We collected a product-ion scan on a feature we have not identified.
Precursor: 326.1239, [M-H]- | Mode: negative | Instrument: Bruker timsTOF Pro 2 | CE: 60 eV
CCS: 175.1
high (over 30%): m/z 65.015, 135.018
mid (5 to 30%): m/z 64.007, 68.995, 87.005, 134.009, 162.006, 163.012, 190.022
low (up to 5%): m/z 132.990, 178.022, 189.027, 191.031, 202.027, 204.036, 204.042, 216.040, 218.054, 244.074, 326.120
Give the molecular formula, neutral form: C14H16F3N5O. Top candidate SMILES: Cn1cc(C2CCCCN2C(=O)c2cc(C(F)(F)F)n[nH]2)cn1.
